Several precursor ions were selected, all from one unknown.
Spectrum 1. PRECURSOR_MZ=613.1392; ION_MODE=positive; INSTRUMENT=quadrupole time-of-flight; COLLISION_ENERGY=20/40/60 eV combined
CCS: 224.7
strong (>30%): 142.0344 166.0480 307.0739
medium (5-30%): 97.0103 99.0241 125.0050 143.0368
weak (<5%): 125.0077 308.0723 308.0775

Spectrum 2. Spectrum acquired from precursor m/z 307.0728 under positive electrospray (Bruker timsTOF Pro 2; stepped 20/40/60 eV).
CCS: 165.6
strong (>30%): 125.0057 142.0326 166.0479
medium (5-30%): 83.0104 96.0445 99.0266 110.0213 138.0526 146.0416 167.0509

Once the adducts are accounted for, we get 306.0660 from 613.1392 as [2M+H]+; 306.0655 from 307.0728 as [M+H]+.
FORMULA: C12H13F3N2O2S
FRAGMENTS: from the [M+H]+ precursor, 166.0479 C6H7F3NO+; 146.0416 C6H6F2NO+; 142.0326 C6H8NOS+; 125.0057 C6H5OS+; 110.0213 C3H3F3N+
SMILES: N1(CC(F)(F)F)CC(NC(=O)c2ccc(C)s2)CC1=O
